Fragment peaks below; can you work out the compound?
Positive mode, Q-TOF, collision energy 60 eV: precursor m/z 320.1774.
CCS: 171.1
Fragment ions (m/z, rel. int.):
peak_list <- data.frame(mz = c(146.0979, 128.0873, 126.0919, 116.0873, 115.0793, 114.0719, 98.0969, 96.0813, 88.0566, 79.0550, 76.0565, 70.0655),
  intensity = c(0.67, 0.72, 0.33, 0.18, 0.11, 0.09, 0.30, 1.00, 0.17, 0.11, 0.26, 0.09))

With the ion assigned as [M+H]+, the free molecule has mass 320.1774 - 1.0073 = 319.1701.
Elemental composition C17H22FN3O2 (+1.6 ppm, RDBE 8), picked from 21 formulas within 10 ppm.
Diagnostic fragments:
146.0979 C7H13FNO+, loss of C10H10N2O
128.0873 C7H11FN+, loss of C10H12N2O2
126.0919 C7H12NO+, loss of C10H11FN2O
98.0969 C6H12N+, loss of C11H11FN2O2
96.0813 C6H10N+, loss of C11H13FN2O2
Pieces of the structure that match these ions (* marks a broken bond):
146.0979 *CN1CCCC(F)(CO)C1
128.0873 *CN1CCCC(F)(C*)C1
126.0919 *CN1CCCC(*)(CO)C1
Formula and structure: C17H22FN3O2; Cc1ccccc1Cc1noc(CN2CCCC(F)(CO)C2)n1
